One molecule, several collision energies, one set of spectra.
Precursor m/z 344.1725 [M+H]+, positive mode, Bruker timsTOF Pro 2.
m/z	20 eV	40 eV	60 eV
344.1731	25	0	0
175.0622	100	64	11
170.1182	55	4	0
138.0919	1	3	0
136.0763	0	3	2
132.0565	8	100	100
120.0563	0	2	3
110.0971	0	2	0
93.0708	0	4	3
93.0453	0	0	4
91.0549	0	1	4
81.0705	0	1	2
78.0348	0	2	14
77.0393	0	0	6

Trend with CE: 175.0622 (C8H7N4O+) dominant early, 132.0565 (C7H6N3+) dominant late.
Question: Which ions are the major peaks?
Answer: 175.0622 C8H7N4O+, 170.1182 C9H16NO2+, 132.0565 C7H6N3+, 78.0348 C5H4N+
Question: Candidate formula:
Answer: C17H21N5O3
Question: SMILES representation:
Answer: COC(=O)C1CC12CCN(C(=O)NCc1nnc3ccccn13)CC2
Question: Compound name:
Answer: methyl 6-[({[1,2,4]triazolo[4,3-a]pyridin-3-yl}methyl)carbamoyl]-6-azaspiro[2.5]octane-1-carboxylate
